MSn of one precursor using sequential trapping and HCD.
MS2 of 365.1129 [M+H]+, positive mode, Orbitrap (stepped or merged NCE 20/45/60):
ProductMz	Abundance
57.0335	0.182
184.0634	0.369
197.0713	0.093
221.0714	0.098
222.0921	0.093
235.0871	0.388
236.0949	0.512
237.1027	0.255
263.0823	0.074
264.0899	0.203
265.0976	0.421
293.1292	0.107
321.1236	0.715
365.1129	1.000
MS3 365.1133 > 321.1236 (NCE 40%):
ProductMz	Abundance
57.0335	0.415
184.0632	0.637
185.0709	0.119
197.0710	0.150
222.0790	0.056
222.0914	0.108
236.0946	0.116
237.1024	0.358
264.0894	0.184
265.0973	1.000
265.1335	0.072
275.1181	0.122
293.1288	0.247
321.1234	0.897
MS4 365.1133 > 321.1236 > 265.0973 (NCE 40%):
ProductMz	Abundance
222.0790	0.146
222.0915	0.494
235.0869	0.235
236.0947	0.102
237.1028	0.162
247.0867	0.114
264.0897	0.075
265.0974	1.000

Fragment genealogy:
C20H17N2O5+ -(CO2)-> C19H17N2O3+ -(C3H4O)-> C16H13N2O2+
FORMULA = C20H16N2O5
CLASS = Camptothecins
SMILES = CCC1(O)C(=O)OCc2c1cc1n(c2=O)Cc2cc3cc(O)ccc3nc2-1
NAME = 10-Hydroxycamptothecin
